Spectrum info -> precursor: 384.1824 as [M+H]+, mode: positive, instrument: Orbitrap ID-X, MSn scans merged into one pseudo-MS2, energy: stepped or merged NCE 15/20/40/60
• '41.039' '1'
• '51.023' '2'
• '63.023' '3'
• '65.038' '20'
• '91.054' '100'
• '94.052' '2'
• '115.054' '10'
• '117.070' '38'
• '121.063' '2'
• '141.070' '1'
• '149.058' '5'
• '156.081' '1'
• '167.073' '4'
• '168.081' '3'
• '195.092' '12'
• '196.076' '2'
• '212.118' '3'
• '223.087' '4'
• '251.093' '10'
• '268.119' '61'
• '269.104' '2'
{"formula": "C23H21N5O", "diagnostic_ions": "91.054 = benzyl/tropylium", "smiles": "O=C(NC1CCc2ccccc21)c1nnn(Cc2ccccc2)c1-n1cccc1"}
